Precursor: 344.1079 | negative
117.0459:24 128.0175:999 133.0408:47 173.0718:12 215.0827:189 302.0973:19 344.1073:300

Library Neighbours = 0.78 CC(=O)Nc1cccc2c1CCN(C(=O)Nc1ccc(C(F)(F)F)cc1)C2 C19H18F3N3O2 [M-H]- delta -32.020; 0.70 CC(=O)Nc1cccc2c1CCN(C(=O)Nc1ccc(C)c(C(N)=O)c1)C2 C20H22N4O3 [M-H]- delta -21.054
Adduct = [M-H]-
Neutral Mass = 345.1147
Candidate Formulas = C17H19N3O3S (+1.3 ppm), C11H25Cl2N5OS (-1.5 ppm), C13H25ClFNO4S (-7.3 ppm), C12H23ClF2N3O2P (-9.5 ppm), C14H29Cl2NS2 (+9.6 ppm); 73 CHNOPSFCl formulas within 10 ppm
Formula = C17H19N3O3S
Fragments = 215.0827 C12H11N2O2-, 133.0408 C7H5N2O-, 128.0175 C5H6NOS-
Rdbe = 10
Smiles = Cc1sc(=O)n(CCC(=O)N2CCC(=O)Nc3ccccc32)c1C
Name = 5-[3-(4,5-dimethyl-2-oxo-2,3-dihydro-1,3-thiazol-3-yl)propanoyl]-2,3,4,5-tetrahydro-1H-1,5-benzodiazepin-2-one
Instrument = Bruker timsTOF Pro 2
Collision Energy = 20/40/60 eV combined
Ccs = 175.0
